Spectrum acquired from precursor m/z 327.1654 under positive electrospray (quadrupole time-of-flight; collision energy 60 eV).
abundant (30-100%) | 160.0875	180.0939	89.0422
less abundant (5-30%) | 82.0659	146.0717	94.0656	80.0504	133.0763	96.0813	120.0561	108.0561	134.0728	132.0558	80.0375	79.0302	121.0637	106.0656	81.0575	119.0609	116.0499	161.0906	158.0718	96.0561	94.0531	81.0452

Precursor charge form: [M+H]+. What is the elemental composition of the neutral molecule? C15H23FN4OS. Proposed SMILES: CCC(SC)C(=O)N(C)CC1CC(F)CN1c1ccncn1.
